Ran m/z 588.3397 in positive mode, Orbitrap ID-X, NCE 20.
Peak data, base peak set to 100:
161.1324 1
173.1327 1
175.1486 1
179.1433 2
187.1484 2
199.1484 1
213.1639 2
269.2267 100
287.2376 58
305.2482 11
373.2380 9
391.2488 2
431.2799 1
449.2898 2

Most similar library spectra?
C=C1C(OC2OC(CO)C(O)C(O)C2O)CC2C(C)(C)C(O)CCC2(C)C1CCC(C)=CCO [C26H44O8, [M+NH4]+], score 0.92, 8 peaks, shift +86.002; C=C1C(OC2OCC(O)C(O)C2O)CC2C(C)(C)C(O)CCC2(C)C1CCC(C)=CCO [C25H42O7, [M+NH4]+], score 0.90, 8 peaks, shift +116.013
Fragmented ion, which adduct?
[M+NH4]+
Which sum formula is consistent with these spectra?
C29H46O11
Formula, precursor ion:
C29H50NO11+
Exercise: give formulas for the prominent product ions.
373.2380 C23H33O4+; 305.2482 C20H33O2+; 287.2376 C20H31O+; 269.2267 C20H29+
Structure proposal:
C=C1C(OC2OC(CO)C(O)C(O)C2O)CC2C(C)(C)C(O)CCC2(C)C1CCC(C)=CCOC(=O)CC(=O)O
